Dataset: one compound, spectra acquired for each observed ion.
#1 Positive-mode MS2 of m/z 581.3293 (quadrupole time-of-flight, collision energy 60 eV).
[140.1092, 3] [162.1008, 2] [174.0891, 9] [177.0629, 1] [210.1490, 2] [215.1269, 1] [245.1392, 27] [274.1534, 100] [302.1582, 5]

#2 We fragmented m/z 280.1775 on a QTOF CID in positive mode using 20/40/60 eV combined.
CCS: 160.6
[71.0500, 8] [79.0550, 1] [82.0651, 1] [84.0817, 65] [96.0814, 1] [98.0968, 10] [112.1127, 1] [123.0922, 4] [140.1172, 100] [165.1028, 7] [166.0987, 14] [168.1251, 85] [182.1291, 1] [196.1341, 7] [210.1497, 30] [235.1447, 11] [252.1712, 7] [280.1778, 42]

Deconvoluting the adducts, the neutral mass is 279.1700 from 581.3293 as [2M+Na]+; 279.1702 from 280.1775 as [M+H]+.
formula: C13H21N5O2
fragments: from the [2M+Na]+ precursor, 302.1582 C13H21N5NaO2+, 245.1392 C13H17N4O+, 174.0891 C9H13NNaO+
smiles: O=C(CC1CCCO1)N1CCCCC1Cc1nn[nH]n1
